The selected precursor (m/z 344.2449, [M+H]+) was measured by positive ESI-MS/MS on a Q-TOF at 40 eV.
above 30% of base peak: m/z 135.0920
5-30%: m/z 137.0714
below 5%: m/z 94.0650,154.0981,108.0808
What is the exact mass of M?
343.2372
Which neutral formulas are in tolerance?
C11H31ClFN9 (+0.4 ppm), C19H29N5O (+1.2 ppm), C16H30FN5O2 (-2.1 ppm), C17H34N3O2P (-3.6 ppm), C14H29F4N5 (+5.0 ppm); 12 CHNOPSFCl formulas within 10 ppm
Formula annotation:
C19H29N5O
Calculate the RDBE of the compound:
8
Which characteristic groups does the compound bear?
amide, pyrazole
Structure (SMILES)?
CC(C)c1cc(C(=O)NC2CCCc3c2cnn3C)nn1C(C)(C)C
